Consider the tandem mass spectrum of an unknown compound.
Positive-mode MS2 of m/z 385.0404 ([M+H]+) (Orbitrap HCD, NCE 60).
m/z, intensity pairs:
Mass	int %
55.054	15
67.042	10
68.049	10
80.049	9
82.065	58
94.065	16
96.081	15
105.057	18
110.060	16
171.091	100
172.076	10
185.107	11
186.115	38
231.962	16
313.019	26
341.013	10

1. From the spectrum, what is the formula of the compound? C15H17IN2O2
2. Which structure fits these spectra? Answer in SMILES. N1(c2ccc(I)cc2)CCC=C(N2CCOCC2)C1=O
3. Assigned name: 1-(4-Iodophenyl)-3-morpholino-5,6-dihydropyridin-2(1H)-one
